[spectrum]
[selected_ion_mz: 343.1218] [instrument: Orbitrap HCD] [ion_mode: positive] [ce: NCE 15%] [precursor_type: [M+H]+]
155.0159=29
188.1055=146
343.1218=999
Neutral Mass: 342.1150
Formula: C17H18N4O2S
Fragments: 188.1055 C10H12N4+
Groups: benzene ring
Smiles: Cc1ccc(S(=O)(=O)n2nc(-c3ccc(C)c(C)c3)nc2N)cc1
Name: 3-(3,4-DIMETHYLPHENYL)-1-(4-METHYLBENZENESULFONYL)-1H-1,2,4-TRIAZOL-5-AMINE
